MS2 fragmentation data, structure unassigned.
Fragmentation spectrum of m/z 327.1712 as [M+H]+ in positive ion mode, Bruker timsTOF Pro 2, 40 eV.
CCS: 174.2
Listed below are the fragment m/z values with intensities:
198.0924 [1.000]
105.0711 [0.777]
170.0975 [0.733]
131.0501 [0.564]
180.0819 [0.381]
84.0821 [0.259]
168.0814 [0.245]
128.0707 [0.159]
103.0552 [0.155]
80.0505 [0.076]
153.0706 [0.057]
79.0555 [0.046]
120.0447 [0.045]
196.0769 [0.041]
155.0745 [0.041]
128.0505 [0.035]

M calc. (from [M+H]+): 327.1712 - 1.0073 = 326.1639 Da
Even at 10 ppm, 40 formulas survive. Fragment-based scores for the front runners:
C10H24FN6O3P +2.4 ppm, 79%
C19H22N2O3 +2.7 ppm, 100%
C9H20F2N8O3 +3.9 ppm, 66%
C17H19FN6 -4.9 ppm, 84%
C12H19FN8O2 +7.4 ppm, 93%
Highest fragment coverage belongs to C19H22N2O3, which deviates by +2.7 ppm and has RDBE 10.
Main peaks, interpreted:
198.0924 C13H12NO+, loss of C6H11NO2
180.0819 C13H10N+, loss of C6H13NO3
170.0975 C12H12N+, loss of C7H11NO3
168.0814 C12H10N+, loss of C7H13NO3
128.0707 C6H10NO2+, loss of C13H13NO
105.0711 C8H9+, loss of C11H14N2O3
84.0821 C5H10N+, loss of C14H13NO3
This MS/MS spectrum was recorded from CC1(C(=O)O)CCN(C(=O)c2cccn2CCc2ccccc2)C1, which has the formula C19H22N2O3.
Caveat: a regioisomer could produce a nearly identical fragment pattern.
